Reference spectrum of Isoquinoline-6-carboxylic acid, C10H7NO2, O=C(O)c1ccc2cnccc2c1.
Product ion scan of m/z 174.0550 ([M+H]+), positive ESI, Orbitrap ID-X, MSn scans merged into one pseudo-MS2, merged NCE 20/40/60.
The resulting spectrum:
> 30 %: 174.055 [C10H8NO2+] / 130.065 [C9H8N+] / 103.054
5–30 %: 128.049 [C9H6N+] / 51.023 / 77.038 [C6H5+] / 95.049 / 129.057 [C9H7N+] / 75.023 / 146.060 [C9H8NO+]
≤ 5 %: 102.046
